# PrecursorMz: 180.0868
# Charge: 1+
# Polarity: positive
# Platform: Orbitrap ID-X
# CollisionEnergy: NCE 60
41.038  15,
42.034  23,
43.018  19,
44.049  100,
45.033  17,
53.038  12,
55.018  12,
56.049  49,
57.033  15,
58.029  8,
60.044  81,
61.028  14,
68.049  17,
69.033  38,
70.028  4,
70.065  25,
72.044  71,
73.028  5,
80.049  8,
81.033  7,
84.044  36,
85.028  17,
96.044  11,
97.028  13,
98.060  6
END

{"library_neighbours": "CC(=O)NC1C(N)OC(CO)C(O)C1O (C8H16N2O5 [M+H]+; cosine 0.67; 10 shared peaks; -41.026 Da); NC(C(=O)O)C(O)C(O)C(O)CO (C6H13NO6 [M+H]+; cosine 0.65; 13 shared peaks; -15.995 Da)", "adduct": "[M+H]+", "neutral_mass": "179.0794", "candidate_formulas": "C6H13NO5 (+0.8 ppm), C7H17NS2 (-4.0 ppm)", "formula": "C6H13NO5", "precursor_ion": "C6H14NO5+", "class": "Carbohydrates and carbohydrate conjugates", "np_class": "Carbohydrates / Aminosugars and aminoglycosides / Aminosugars", "smiles": "NC(C=O)C(O)C(O)C(O)CO", "reported_from": "Escherichia coli"}
